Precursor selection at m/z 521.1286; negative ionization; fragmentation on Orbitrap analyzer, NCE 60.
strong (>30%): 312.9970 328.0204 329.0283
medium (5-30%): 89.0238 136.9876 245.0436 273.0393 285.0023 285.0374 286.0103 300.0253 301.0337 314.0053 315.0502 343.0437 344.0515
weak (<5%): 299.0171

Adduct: [M-H]-
Formula: C24H26O13
Groups: phenol, alcohol, methoxy, glycoside, benzene ring
Smiles: c1c(O)c(OC)cc(OC)c1-c1coc2cc(OC3OC(CO)C(O)C(O)C3O)c(OC)c(O)c2c1=O
